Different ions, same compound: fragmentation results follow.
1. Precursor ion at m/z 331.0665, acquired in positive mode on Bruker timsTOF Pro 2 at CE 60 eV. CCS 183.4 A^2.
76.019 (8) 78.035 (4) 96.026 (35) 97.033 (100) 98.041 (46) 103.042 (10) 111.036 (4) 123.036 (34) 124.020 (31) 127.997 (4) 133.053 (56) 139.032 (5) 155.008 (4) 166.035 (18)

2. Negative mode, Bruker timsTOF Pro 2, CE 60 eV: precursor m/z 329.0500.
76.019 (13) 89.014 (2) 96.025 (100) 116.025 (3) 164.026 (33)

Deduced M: 330.0592 from 331.0665 as [M+H]+; 330.0573 from 329.0500 as [M-H]-.
Formula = C15H11FN4O2S
Fragments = from the [M+H]+ precursor, 124.020 C6H3FNO+; 123.036 C6H4FN2+; 111.036 C5H4FN2+; 98.041 C5H5FN+; 96.026 C5H3FN+
Smiles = Fc1cnccc1C(=O)Nc1nc(-c2cccc(OC)c2)ns1
